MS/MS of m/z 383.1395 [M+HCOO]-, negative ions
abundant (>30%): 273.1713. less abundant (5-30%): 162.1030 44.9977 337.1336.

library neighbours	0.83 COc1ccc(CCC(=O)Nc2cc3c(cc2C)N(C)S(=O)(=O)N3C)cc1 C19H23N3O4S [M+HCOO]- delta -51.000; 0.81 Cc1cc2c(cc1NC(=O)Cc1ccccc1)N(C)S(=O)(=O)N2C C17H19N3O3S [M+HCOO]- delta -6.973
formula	C15H22N4O3S
fragments	337.1336 C15H21N4O3S-, 273.1713 C15H21N4O-, 162.1030 C9H12N3-
neutral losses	CH2O2 (formic acid from the adduct) to 337.1336
smiles	C1CCC(NC(=O)Nc2cc3c(cc2C)N(C)S(=O)(=O)N3C)C1
instrument	Orbitrap ID-X
collision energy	20% (normalized)
